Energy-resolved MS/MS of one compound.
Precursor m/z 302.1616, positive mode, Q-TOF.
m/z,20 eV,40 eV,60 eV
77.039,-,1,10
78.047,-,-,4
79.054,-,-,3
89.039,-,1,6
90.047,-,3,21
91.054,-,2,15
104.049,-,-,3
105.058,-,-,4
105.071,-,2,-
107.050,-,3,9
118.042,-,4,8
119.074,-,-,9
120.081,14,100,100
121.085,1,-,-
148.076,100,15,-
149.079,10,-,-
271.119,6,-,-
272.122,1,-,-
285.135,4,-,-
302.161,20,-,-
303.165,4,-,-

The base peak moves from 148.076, C9H10NO+, at the lowest energy to 120.081, C8H10N+, at the highest.
Question: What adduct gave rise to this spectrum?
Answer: [M+H]+
Question: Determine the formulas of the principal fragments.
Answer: 148.076 C9H10NO+, 120.081 C8H10N+, 91.054 C7H7+, 90.047 C7H6+, 77.039 C6H5+
Question: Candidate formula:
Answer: C15H19N5O2
Question: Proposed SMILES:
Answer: CCCc1nc(C(N)=O)nn1Cc1ccc(C(=O)NC)cc1
